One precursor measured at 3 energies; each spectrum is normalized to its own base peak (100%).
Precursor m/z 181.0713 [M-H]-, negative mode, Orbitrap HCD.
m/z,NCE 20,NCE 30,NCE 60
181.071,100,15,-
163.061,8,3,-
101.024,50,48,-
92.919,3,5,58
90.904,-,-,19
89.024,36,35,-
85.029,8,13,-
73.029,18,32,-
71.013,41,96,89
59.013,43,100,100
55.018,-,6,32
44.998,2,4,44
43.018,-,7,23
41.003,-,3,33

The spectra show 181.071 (C6H13O6-) as the strongest signal at low energy, with 59.013 (C2H3O2-) taking its place at high energy.
Fragments	101.024 C4H5O3-; 89.024 C3H5O3-; 85.029 C4H5O2-; 73.029 C3H5O2-; 71.013 C3H3O2-; 59.013 C2H3O2-; 55.018 C3H3O-; 43.018 C2H3O-
Formula	C6H14O6
Smiles	OCC(O)C(O)C(O)C(O)CO
